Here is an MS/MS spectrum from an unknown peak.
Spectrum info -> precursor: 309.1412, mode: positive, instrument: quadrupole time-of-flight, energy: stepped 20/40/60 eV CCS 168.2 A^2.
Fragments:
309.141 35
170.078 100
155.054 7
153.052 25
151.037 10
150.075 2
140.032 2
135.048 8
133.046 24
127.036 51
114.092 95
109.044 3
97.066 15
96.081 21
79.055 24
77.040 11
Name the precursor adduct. [M+H]+. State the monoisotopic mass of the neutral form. 308.1336. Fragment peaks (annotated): 170.078 C9H10F2N+, 127.036 C7H5F2+, 114.092 C6H12NO+. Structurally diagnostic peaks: 109.044 = fluorobenzyl. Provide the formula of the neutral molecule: C16H18F2N2O2. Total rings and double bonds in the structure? 8. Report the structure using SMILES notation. O=C(NC1CC2CCC1O2)NC1CC1c1ccc(F)cc1F.
